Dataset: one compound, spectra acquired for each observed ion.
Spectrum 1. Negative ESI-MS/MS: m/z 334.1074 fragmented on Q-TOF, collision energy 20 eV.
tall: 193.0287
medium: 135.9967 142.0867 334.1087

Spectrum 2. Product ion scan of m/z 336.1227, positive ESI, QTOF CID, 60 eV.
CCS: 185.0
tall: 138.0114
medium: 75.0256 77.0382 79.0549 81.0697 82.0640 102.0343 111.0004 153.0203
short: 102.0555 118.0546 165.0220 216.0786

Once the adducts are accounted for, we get 335.1147 from 334.1074 as [M-H]-; 335.1154 from 336.1227 as [M+H]+.
MolecularFormula:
C15H18ClN5O2
Major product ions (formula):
from the [M+H]+ precursor, 111.0004 C6H4Cl+, 82.0640 C5H8N+, 81.0697 C6H9+, 79.0549 C6H7+, 77.0382 C6H5+
Which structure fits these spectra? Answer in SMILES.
C1(NC(=O)Cn2nnc(-c3ccc(Cl)cc3)n2)COC(C)(C)C1
Give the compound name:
2-[5-(4-chlorophenyl)-2H-1,2,3,4-tetrazol-2-yl]-N-(5,5-dimethyloxolan-3-yl)acetamide
